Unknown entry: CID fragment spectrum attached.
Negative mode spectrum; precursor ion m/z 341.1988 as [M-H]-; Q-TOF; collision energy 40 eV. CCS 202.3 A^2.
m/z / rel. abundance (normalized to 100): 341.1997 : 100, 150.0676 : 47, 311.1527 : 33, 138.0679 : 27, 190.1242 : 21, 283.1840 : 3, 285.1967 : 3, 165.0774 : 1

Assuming [M-H]-, what neutral mass results? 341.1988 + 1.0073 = 342.2061 Da.
Accurate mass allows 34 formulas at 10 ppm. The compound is C19H26N4O2 (+1.5 ppm, 9 rings plus double bonds).
Annotated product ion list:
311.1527 C17H19N4O2-, loss of C2H6
190.1242 C12H16NO-, loss of C7H9N3O
150.0676 C7H8N3O-, loss of C12H17NO
138.0679 C6H8N3O-, loss of C13H17NO
These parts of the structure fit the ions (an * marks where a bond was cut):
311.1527 *C(C)(C)c1ccc(C(=O)N2CCC(c3nc(=O)[nH][nH]3)CC2)cc1
190.1242 *N(*)C(=O)c1ccc(C(C)(C)CC)cc1
150.0676 *CCC(CC*)c1nc(=O)[nH][nH]1
Spectrum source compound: c1(=O)nc(C2CCN(C(=O)c3ccc(C(C)(C)CC)cc3)CC2)[nH][nH]1, C19H26N4O2.
